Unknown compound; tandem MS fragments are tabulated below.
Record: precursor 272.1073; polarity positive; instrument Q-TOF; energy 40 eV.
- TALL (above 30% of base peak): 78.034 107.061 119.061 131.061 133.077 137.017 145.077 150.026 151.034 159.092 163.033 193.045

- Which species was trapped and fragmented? [M+H]+
- Assigned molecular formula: C11H17N3O3S
- Which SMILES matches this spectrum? NS(=O)(=O)c1cccnc1N1CCCC(CO)C1
